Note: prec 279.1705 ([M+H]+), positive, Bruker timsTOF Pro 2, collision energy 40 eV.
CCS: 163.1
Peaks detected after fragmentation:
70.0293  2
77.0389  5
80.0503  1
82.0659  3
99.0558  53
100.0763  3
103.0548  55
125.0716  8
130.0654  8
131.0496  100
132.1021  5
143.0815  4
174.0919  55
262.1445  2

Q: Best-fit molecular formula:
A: C15H22N2O3
Q: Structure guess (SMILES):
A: C1(=O)CC(c2ccccc2)N(CC(O)COC)CCN1
